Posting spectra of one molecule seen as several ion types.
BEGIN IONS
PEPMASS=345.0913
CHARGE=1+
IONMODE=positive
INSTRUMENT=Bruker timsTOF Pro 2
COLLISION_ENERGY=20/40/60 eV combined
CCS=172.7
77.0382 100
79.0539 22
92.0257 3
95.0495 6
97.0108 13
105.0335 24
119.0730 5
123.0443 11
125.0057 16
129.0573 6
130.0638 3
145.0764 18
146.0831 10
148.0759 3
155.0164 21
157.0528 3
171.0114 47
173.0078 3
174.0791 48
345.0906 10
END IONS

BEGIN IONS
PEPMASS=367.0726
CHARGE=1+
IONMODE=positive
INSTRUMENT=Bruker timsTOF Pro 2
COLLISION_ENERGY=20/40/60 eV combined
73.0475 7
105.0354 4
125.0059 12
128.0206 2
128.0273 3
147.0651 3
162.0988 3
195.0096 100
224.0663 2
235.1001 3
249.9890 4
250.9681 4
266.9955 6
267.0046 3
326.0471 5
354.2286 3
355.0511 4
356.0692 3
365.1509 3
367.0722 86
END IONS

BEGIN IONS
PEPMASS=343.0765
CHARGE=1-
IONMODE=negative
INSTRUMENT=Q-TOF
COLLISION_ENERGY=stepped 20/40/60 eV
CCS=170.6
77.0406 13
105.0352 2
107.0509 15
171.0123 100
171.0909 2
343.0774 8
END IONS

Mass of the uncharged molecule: 344.0840 from 345.0913 as [M+H]+, 344.0834 from 367.0726 as [M+Na]+, 344.0838 from 343.0765 as [M-H]-.
Question: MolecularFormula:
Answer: C17H16N2O4S
Question: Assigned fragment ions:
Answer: from the [M-H]- precursor, 171.0123 C7H7O3S-; 107.0509 C7H7O-; 77.0406 C6H5-
Question: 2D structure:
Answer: COc1ccccc1S(=O)(=O)Nc1c(C)noc1-c1ccccc1
